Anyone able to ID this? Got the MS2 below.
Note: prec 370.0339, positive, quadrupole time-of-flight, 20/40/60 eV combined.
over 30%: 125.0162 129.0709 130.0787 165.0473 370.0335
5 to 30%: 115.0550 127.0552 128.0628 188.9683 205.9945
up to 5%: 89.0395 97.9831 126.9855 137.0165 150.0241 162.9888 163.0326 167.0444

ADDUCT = [M+H]+
FORMULA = C16H16ClNO3S2
SMILES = CS(=O)(=O)c1ccc(C(=O)NC2CC(c3cccc(Cl)c3)C2)s1
